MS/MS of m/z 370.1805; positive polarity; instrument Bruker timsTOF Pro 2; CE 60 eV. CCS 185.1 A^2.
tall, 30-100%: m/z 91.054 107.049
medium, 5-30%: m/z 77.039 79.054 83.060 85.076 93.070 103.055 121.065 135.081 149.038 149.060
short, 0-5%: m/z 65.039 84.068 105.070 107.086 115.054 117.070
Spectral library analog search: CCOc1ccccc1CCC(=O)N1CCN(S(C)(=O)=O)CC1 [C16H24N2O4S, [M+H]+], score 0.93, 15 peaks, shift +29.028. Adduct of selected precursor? [M+H]+. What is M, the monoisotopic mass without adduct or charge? 369.1722. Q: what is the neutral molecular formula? C17H27N3O4S. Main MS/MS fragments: 149.060 C9H9O2+, 121.065 C8H9O+, 107.049 C7H7O+, 91.054 C7H7+, 77.039 C6H5+. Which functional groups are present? amide, sulfonamide, benzene ring, piperazine. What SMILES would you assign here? c1cccc(CCC(=O)N2CCN(S(=O)(=O)N(C)C)CC2)c1OCC.
